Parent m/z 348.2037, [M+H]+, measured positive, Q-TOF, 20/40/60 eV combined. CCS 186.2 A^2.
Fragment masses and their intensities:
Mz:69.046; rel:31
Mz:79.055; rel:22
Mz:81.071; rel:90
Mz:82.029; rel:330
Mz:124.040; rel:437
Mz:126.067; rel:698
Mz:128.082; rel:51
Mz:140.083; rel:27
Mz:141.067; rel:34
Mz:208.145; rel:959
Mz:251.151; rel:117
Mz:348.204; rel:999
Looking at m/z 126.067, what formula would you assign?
C5H8N3O+
Precursor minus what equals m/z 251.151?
C5H7NO
Anyone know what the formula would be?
C17H25N5O3
What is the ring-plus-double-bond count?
8
Which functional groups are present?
amide
Report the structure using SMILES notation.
Cc1noc(C)c1C(=O)NC1CCCCC1Cc1nn(C)c(=O)n1C
